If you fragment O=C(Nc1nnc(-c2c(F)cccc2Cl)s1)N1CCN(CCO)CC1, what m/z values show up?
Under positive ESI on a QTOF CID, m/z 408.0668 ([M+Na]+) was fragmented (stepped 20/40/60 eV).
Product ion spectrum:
[153.100] 100 <C6H14N2NaO+>
[277.955] 12
[236.072] 6
[122.061] 6
[216.069] 6
[122.056] 5 <C5H9NNaO+>
[120.082] 4
[173.045] 3
[177.080] 3
[216.063] 3
[222.112] 3
[173.038] 2
[327.078] 2
Ion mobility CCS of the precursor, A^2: 190.3
